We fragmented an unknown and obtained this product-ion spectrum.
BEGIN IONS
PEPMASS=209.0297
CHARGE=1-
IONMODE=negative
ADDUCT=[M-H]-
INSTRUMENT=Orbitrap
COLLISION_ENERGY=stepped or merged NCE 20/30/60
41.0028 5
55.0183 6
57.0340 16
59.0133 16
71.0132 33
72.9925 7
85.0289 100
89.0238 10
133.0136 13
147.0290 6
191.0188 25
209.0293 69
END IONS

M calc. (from [M-H]-): 209.0297 + 1.0073 = 210.0370 Da
Mass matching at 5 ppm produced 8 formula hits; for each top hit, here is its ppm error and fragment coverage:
C6H9F2N2O2P 0.0 ppm, 85%
C7H9ClF2N2O -0.8 ppm, 22%
C5H5F3N4O2 +2.5 ppm, 31%
C6H10O8 -2.8 ppm, 100%
C7H11FO4S +3.7 ppm, 81%
Discriminating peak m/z 133.0136: C6H10O8 explains as C4H5O5-; C6H9F2N2O2P has no candidate.
Chosen: C6H10O8. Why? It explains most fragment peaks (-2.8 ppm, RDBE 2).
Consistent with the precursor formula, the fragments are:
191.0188 C6H7O7-, loss of water (H2O)
133.0136 C4H5O5-, loss of C2H4O3
89.0238 C3H5O3-, loss of C3H4O5
85.0289 C4H5O2-, loss of C2H4O6
72.9925 C2HO3-, loss of C4H8O5
71.0132 C3H3O2-, loss of C3H6O6
59.0133 C2H3O2-, loss of C4H6O6; acetate or sugar cross-ring ion
57.0340 C3H5O-, loss of C3H4O7
55.0183 C3H3O-, loss of C3H6O7
Natural-product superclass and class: Fatty acids / Fatty Acids and Conjugates / Hydroxy fatty acids
Taxa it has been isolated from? Homo sapiens, Solanum lycopersicum, Solanum tuberosum
The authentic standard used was mucic acid, C6H10O8, SMILES O=C(O)C(O)C(O)C(O)C(O)C(=O)O.
